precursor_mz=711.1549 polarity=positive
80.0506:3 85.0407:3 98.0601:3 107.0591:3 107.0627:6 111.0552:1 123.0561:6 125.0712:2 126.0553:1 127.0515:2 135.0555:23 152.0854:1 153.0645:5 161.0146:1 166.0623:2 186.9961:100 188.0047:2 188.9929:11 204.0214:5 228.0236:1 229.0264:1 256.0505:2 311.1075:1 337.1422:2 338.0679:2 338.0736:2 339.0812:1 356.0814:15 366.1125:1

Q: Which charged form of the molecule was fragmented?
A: [2M+H]+
Q: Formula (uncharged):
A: C15H15ClFN3O4
Q: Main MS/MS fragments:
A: 186.9961 C8H5ClFO2+; 135.0555 C7H7N2O+; 98.0601 C5H8NO+
Q: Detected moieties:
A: amide, methoxy, benzene ring, pyrazole, aryl fluoride, aryl chloride
Q: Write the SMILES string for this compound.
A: COc1cc(Cl)c(F)c(C(=O)NC2COCC2Oc2cn[nH]c2)c1
Q: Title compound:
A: 3-chloro-2-fluoro-5-methoxy-N-[(3S,4S)-4-(1H-pyrazol-4-yloxy)oxolan-3-yl]benzamide
Q: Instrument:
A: Bruker timsTOF Pro 2
Q: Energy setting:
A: 60 eV
Q: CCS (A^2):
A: 239.1
